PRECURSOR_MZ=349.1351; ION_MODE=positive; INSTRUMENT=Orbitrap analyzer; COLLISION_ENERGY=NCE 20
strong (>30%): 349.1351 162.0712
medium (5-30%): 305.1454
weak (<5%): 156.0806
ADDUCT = [M+H]+
FORMULA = C21H17FN2O2
FRAGMENTS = 305.1454 C20H18FN2+, 162.0712 C10H9FN+, 156.0806 C11H10N+
CLASS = Indolyl carboxylic acids and derivatives
SMILES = Cc1c(Cc2ccc3ccccc3n2)c2cc(F)ccc2n1CC(=O)O
